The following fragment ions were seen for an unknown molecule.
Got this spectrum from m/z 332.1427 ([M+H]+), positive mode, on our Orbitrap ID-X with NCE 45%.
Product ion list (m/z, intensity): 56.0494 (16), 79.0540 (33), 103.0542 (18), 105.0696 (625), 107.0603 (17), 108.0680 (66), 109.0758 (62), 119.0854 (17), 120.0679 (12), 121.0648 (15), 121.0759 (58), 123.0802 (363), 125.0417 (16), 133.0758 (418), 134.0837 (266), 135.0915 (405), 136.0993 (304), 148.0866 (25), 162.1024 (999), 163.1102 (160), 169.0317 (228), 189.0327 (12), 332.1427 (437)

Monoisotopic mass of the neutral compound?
331.1354
What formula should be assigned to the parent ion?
C17H22N3O2S+
List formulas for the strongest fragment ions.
162.1024 C9H12N3+, 133.0758 C8H9N2+, 105.0696 C8H9+
m/z 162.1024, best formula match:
C9H12N3+
What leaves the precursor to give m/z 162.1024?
C8H10O2S
MolecularFormula:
C17H21N3O2S
Hydrogen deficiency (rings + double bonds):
9
What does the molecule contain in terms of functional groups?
sulfonamide, benzene ring, pyrazole
Connectivity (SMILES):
Cc1ccc(C)c(S(=O)(=O)N2CCn3nc4c(c3C2)CCC4)c1
